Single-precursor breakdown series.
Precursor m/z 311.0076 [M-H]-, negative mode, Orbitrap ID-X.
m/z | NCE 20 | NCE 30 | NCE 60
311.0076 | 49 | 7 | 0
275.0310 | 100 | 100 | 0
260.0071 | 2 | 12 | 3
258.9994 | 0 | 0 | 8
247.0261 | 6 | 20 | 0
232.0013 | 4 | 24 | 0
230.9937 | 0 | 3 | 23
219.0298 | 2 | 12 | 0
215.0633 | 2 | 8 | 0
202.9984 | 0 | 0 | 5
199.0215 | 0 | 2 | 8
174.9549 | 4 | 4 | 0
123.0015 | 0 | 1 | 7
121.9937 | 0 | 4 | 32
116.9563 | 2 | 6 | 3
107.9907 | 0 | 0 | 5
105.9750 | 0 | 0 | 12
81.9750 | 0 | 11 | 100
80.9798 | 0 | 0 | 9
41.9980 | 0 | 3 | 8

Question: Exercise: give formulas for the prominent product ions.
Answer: 275.0310 C13H11N2OS2-; 260.0071 C12H8N2OS2-; 121.9937 C5H2N2S-; 105.9750 C5NS-
Question: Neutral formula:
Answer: C13H13ClN2OS2
Question: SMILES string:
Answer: CCc1c(C(=O)NN=Cc2ccc(Cl)s2)csc1C
